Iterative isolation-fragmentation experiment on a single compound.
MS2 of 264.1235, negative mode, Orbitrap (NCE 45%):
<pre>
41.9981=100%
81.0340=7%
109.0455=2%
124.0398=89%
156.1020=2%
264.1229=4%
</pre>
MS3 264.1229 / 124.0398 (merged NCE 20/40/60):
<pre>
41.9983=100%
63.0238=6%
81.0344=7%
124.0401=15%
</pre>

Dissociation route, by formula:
C14H18NO4-, minus C8H12O2 gives C6H6NO2-
Adduct: [M-H]-. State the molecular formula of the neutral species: C14H19NO4. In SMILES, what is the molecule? Cc1occc1C(=O)NC1CCCCCC1C(=O)O.
